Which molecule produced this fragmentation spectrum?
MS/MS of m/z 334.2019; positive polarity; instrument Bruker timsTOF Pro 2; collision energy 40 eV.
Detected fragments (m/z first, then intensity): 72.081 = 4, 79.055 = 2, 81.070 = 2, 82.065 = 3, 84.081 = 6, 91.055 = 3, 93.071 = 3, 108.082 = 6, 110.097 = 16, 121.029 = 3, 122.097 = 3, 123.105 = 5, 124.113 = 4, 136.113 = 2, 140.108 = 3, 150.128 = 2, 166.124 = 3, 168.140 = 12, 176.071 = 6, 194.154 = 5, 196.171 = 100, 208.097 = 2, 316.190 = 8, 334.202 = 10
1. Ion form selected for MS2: [M+H]+
2. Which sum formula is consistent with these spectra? C19H27NO4
3. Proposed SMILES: O=C(O)c1ccccc1OCCN1CCC(C2CCCCO2)CC1
